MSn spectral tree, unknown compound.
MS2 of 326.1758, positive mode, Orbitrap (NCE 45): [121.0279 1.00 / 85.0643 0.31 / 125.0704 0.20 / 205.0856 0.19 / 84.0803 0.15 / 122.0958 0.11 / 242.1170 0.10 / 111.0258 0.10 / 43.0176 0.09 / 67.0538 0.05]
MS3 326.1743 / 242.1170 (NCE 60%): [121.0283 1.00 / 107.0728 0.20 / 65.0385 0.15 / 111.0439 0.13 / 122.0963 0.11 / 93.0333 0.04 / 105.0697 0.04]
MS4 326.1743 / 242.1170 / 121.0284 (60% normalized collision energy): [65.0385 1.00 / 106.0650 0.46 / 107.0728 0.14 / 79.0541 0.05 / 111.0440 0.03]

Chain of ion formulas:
C20H24NO3+, minus C5H8O gives C15H16NO2+, minus C8H11N gives C7H5O2+
Anyone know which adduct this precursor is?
[M+H]+
Formula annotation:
C20H23NO3
Structural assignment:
Cc1cccc(C)c1NC(=O)c1ccc(OCC2CCCO2)cc1
